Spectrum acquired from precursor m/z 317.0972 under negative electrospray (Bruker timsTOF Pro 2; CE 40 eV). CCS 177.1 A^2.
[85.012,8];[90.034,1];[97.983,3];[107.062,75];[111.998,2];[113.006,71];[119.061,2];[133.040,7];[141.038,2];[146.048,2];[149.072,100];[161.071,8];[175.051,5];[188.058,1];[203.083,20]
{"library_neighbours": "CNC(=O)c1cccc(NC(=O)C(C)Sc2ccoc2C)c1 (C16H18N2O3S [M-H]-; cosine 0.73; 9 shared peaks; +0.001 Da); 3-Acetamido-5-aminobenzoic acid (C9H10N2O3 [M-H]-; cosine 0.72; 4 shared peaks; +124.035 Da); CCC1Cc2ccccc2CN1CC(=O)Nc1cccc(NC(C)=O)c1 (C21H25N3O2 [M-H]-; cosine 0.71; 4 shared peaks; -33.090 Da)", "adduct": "[M-H]-", "formula": "C16H18N2O3S", "fragments": "203.083 C11H11N2O2-, 175.051 C9H7N2O2-, 161.071 C9H9N2O-, 149.072 C8H9N2O-, 133.040 C7H5N2O-, 113.006 C5H5OS-, 107.062 C6H7N2-, 85.012 C4H5S-", "smiles": "CC(=O)Nc1cccc(NC(=O)C(C)Sc2ccoc2C)c1"}
